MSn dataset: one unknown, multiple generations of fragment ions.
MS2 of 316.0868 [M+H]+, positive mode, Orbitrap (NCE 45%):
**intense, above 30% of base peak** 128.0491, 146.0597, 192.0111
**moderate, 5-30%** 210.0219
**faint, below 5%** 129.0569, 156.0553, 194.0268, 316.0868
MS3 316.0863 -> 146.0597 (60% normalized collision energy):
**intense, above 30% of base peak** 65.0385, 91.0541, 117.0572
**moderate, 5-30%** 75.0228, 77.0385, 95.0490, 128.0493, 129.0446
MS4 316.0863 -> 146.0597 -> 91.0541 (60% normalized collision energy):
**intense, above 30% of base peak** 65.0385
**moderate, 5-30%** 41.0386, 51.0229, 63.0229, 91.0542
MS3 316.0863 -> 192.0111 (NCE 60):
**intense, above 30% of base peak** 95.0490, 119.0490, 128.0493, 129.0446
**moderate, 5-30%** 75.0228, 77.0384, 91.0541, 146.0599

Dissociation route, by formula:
C14H14N5O2S+ -(C5H8N4)-> C9H6NO2S+
Top-ranked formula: C14H13N5O2S. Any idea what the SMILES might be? O=S(=O)(c1cccc2cccnc12)N1CC(n2nccn2)C1.
